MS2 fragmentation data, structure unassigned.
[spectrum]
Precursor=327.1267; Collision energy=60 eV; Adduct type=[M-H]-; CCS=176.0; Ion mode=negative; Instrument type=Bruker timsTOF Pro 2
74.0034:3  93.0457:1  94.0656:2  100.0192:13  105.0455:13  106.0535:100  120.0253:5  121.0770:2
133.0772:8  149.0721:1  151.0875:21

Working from [M-H]-: M = 327.1267 + 1.0073 = 328.1340 Da.
Accurate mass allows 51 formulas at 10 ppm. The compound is C17H17FN4O2 (+1.3 ppm, 11 rings plus double bonds).
MS2 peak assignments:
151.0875 C8H11N2O-, loss of C9H5FN2O
133.0772 C8H9N2-, loss of C9H7FN2O2
120.0253 C7H3FN-, loss of C10H13N3O2
106.0535 C6H6N2-, loss of C11H10FN2O2
105.0455 C6H5N2-, loss of C11H11FN2O2
100.0192 C7H2N-, loss of C10H14FN3O2
74.0034 C5N-, loss of C12H16FN3O2
Portions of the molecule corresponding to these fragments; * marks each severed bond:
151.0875 *C1CCCOC1c1cn[nH]c1
120.0253 *c1ccc(F)c(C#N)c1
100.0192 *c1ccc(*)c(C#N)c1
Annotation: N#Cc1cc(C(=O)NCC2CCCOC2c2cn[nH]c2)ccc1F, C17H17FN4O2
